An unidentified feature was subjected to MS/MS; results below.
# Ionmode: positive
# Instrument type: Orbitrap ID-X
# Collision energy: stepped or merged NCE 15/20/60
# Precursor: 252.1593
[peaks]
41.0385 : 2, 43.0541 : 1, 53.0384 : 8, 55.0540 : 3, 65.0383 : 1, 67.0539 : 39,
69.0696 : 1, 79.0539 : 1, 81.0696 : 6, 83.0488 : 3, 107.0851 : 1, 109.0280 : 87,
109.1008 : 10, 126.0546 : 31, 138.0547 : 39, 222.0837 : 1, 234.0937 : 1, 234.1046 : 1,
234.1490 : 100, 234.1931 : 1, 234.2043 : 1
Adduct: [M+H]+
Formula: C14H21NO3
Smiles: Cc1ccc(C(=O)NCC2(O)CCCCCC2)o1
